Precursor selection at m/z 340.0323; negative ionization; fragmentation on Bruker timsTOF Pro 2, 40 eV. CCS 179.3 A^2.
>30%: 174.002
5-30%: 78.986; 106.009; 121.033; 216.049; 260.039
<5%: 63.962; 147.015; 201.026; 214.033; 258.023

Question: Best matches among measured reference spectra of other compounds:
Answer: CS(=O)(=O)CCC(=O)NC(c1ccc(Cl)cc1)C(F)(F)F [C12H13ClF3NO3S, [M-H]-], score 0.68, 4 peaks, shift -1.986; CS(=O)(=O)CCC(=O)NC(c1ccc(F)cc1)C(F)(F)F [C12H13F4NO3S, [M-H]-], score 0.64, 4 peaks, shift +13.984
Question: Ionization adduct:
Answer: [M-H]-
Question: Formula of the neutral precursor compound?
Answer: C14H15NO5S2
Question: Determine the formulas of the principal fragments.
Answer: 260.039 C13H10NO3S-; 216.049 C12H10NOS-; 174.002 C9H4NOS-; 121.033 C4H9O2S-; 78.986 CH3O2S-
Question: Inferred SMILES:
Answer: CC(C)(C(=O)Nc1ccc2sc(C(=O)O)cc2c1)S(C)(=O)=O
